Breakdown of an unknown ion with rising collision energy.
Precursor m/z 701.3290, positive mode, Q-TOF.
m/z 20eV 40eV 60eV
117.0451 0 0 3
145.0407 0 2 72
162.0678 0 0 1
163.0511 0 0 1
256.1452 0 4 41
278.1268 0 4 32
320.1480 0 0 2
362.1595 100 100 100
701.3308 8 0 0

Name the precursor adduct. [2M+Na]+
Annotate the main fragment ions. 362.1595 C18H21N5NaO2+; 278.1268 C15H17N3NaO+; 256.1452 C15H18N3O+; 145.0407 C8H5N2O+
Identify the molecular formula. C18H21N5O2
Structure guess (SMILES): Cc1nc(C2(NC(=O)c3cc4cccn4cn3)CCCCCC2)no1
